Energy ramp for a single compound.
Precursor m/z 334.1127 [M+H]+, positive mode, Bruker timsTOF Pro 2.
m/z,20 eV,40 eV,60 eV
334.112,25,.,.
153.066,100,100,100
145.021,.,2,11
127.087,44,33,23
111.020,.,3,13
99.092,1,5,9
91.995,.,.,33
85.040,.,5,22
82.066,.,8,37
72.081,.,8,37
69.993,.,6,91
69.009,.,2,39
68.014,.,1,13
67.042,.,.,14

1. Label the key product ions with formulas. 153.066 C7H9N2O2+; 145.021 C5H3F2N2O+; 127.087 C6H11N2O+; 85.040 C3H5N2O+; 82.066 C5H8N+; 69.009 C2HN2O+; 67.042 C4H5N+
2. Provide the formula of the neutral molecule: C12H14F3N5O3
3. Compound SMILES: CC(C)c1cc(NC(=O)NC(C)c2nc(C(F)(F)F)no2)no1
